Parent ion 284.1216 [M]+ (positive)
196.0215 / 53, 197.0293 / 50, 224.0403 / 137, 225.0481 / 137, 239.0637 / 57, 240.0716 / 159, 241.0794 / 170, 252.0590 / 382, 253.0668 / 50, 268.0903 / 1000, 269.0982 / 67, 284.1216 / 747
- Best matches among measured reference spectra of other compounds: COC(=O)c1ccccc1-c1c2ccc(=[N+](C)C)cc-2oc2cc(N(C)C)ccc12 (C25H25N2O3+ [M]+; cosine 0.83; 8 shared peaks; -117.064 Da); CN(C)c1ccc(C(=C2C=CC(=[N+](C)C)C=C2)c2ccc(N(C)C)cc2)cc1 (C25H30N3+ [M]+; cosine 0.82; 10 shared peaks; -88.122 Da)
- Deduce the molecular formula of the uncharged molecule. C16H18N3S+
- What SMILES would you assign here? c1(N(C)C)ccc2nc3ccc(=[N+](C)C)cc-3sc2c1
- Instrument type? Orbitrap ID-X, MSn scans merged into one pseudo-MS2
- Which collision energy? NCE 20/40/60 merged
